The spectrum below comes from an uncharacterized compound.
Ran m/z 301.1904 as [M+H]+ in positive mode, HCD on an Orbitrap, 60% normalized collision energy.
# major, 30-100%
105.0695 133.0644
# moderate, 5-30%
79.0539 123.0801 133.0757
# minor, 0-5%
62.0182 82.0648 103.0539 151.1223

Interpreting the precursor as [M+H]+ gives M = 301.1904 - 1.0073, i.e. 300.1831 Da.
With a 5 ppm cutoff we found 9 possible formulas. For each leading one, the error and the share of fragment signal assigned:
C8H22F2N8O2 -0.8 ppm, 54%
C18H24N2O2 -2.2 ppm, 99%
C11H21FN8O +3.0 ppm, 99%
C11H24N8S -4.5 ppm, 35%
Rather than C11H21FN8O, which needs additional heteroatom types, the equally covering C18H24N2O2 is selected (-2.2 ppm, RDBE 8).
Product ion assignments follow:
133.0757 C8H9N2+, loss of C10H16O2
133.0644 C9H9O+, loss of C9H16N2O
123.0801 C8H11O+, loss of C10H14N2O
105.0695 C8H9+, loss of C10H16N2O2
103.0539 C8H7+, loss of C10H18N2O2
79.0539 C6H7+, loss of C12H18N2O2
Putative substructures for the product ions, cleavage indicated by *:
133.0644 *C(=O)c1cc(C)cc(C)c1
105.0695 *c1cc(C)cc(C)c1
103.0539 *c1cc(C)cc(C)c1
Our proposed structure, Cc1cc(C)cc(C(=O)N2CCCC(C(=O)NC3CC3)C2)c1, matches the formula C18H24N2O2.
